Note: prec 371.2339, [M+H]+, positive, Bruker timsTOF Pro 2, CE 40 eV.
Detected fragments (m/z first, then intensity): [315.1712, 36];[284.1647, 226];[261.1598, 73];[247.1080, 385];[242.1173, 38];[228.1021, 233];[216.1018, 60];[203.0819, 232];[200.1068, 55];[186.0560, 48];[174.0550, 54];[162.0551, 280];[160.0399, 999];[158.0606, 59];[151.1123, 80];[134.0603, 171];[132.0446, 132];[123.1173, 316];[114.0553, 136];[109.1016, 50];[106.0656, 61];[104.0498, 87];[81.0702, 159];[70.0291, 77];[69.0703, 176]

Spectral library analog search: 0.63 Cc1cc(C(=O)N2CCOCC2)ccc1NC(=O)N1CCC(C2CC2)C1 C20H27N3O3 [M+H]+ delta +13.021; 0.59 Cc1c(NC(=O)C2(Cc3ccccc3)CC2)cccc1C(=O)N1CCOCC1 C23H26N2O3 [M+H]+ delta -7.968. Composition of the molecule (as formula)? C22H30N2O3. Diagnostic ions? 69.0703 = prenyl cation. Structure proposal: CC(C)=CC1C(C(=O)Nc2cccc(C(=O)N3CCOCC3)c2C)C1(C)C.
